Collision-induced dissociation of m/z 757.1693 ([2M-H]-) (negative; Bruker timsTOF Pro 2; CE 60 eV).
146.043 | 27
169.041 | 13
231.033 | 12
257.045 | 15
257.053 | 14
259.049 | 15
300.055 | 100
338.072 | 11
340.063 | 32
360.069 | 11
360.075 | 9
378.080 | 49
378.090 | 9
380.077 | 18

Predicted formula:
C18H16ClF2N3O2
Rings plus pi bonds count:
11
What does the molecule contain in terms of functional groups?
amide, benzene ring, pyridine, aryl chloride
Structure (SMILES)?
NC(=O)C1(NC(=O)c2cncc(-c3ccc(Cl)cc3)c2)CC(C(F)F)C1
